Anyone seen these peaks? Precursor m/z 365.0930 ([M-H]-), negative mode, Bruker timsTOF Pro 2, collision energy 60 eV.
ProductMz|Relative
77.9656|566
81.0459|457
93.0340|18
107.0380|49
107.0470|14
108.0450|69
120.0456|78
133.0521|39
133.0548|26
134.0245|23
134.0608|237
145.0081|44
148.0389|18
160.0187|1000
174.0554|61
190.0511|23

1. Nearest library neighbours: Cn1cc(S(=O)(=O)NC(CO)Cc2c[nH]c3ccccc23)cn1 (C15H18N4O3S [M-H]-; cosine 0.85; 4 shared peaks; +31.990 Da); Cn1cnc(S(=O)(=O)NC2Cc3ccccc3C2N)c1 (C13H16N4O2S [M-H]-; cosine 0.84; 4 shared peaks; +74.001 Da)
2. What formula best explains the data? C15H18N4O5S
3. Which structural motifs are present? amide; sulfonamide; benzene ring; imidazole
4. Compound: N-(3,4-dihydro-2H-1,5-benzodioxepin-7-yl)-2-(1-methyl-1H-imidazole-4-sulfonamido)acetamide
5. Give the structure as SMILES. n1cn(C)cc1S(=O)(=O)NCC(=O)Nc1ccc2c(c1)OCCCO2
